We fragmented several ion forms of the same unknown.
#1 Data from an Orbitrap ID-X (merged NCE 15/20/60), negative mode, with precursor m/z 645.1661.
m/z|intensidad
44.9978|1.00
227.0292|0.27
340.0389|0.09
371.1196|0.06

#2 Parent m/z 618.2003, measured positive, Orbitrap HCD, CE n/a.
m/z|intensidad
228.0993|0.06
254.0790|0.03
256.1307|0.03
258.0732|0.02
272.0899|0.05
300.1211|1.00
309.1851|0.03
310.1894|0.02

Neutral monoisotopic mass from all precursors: 600.1679 from 645.1661 as [M+HCOO]-; 600.1665 from 618.2003 as [M+NH4]+.
1. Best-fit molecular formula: C26H25F9N2O4
2. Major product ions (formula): from the [M+NH4]+ precursor, 300.1211 C15H17F3NO2+, 254.0790 C13H11F3NO+, 228.0993 C12H13F3N+
3. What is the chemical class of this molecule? Organoheterocyclic compounds > Quinolines and derivatives > Hydroquinolines
4. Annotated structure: CCOC(=O)N1c2ccc(C(F)(F)F)cc2C(N(Cc2cc(C(F)(F)F)cc(C(F)(F)F)c2)C(=O)OC)CC1CC
5. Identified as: Torcetrapib
